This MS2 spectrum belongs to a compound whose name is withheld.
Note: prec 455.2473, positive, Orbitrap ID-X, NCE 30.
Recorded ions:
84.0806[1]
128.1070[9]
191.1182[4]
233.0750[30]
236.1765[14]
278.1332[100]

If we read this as [M+H]+, the neutral should be 455.2473 - 1.0073 = 454.2400 Da.
Taking C25H34N4O2S from the 64 candidates at 5 ppm (-0.5 ppm error, RDBE 11).
Fragment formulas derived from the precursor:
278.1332 C14H20N3OS+, loss of C11H15NO
236.1765 C13H22N3O+, loss of C12H13NOS
233.0750 C12H13N2OS+, loss of C13H22N2O
191.1182 C11H15N2O+, loss of C14H20N2OS
128.1070 C7H14NO+, loss of C18H21N3OS
Candidate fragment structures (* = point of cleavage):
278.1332 *C(=S)Nc1ccc(NC(=O)CCCCN(C)C)cc1
236.1765 *Nc1ccc(NC(=O)CCCCN(C)C)cc1
233.0750 *NC(=S)NC(=O)c1ccc(C(C)(C)C)cc1
191.1182 *CCCCC(=O)Nc1ccc(N*)cc1
To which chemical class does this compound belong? Benzene and substituted derivatives / N-phenylthioureas
The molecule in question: Tenovin-6 (C25H34N4O2S), SMILES CN(C)CCCCC(=O)Nc1ccc(NC(=S)NC(=O)c2ccc(C(C)(C)C)cc2)cc1.
